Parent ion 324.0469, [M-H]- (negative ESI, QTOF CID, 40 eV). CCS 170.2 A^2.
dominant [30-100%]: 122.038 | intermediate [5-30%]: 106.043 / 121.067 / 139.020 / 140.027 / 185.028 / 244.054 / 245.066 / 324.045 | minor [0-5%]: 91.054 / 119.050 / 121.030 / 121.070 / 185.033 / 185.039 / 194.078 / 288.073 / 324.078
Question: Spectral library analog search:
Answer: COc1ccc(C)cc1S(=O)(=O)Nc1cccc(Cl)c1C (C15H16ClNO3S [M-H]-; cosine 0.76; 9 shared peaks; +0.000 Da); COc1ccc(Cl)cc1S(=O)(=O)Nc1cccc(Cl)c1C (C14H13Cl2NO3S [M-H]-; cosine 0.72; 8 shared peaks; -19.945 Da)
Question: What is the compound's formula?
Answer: C15H16ClNO3S
Question: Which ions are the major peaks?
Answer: 245.066 C14H13O2S-, 121.067 C8H9O-
Question: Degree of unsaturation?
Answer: 8
Question: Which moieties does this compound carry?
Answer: methoxy, aniline nitrogen, sulfonamide, benzene ring, aryl chloride
Question: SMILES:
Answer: COc1ccc(C)cc1S(=O)(=O)Nc1cc(Cl)ccc1C
Question: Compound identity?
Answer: N-(5-chloro-2-methylphenyl)-2-methoxy-5-methylbenzene-1-sulfonamide
